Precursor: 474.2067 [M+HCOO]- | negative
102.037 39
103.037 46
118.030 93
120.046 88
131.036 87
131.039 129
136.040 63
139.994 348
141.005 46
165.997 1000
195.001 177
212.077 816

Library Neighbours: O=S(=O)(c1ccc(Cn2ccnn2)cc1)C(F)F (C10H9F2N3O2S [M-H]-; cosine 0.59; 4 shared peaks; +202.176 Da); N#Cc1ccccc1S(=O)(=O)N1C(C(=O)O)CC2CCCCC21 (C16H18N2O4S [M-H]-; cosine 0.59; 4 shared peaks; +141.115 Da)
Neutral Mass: 429.2086
Candidate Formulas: C23H31N3O3S (-0.3 ppm), C15H33ClFN7O2S (-0.9 ppm), C17H37Cl2N5OS (-2.5 ppm), C20H32ClF4NO2 (+6.4 ppm), C22H31F3NO2P (+9.4 ppm); 112 CHNOPSFCl formulas within 10 ppm
Formula: C23H31N3O3S
Precursor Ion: C24H32N3O5S-
Smiles: CC(C)N(C)S(=O)(=O)c1ccc(CNC(=O)N2CC(C)(C)C2c2ccccc2)cc1
Instrument: Bruker timsTOF Pro 2
Collision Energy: 60 eV
Ccs: 216.3
